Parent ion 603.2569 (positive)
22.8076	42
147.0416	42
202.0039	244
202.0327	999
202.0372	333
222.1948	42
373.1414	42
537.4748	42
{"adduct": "[2M+H]+", "formula": "C16H19N3OS", "rdbe": "9", "smiles": "s1cc(C)nc1-c1ccc(C(=O)N2CCN(C)CC2)cc1", "instrument": "Bruker timsTOF Pro 2", "collision_energy": "60 eV", "ccs": "252.8"}
